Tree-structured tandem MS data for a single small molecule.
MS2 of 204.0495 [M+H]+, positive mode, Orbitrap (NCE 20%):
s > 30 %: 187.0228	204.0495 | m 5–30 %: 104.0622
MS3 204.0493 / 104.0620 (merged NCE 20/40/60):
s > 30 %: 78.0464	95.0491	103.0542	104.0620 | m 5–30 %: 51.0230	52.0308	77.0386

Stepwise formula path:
C8H11FNO2S+, minus FH3NO2S gives C8H8+
FORMULA: C8H10FNO2S
CLASS: Phenethylamines
SMILES: NCCc1ccc(S(=O)(=O)F)cc1
